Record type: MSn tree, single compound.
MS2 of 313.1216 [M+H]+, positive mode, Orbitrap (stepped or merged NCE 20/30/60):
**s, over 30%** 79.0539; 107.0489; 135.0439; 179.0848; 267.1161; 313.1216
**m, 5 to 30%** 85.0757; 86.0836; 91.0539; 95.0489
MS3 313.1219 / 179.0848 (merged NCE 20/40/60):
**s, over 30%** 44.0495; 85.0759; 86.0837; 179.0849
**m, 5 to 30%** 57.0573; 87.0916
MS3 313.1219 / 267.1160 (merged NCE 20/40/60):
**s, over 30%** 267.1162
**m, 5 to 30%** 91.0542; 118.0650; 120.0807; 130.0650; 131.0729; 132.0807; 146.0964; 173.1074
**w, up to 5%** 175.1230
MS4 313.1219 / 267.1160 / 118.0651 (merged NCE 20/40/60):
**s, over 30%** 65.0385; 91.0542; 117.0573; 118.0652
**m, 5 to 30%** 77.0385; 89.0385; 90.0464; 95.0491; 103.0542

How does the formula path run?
C14H21N2O4S+, minus C8H6O2 gives C6H15N2O2S+
C14H21N2O4S+, minus CH2O2 gives C13H19N2O2S+, minus C5H11NO2S gives C8H8N+
- Molecular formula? C14H20N2O4S
- What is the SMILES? CCS(=O)(=O)N1CCN(C(C(=O)O)c2ccccc2)CC1
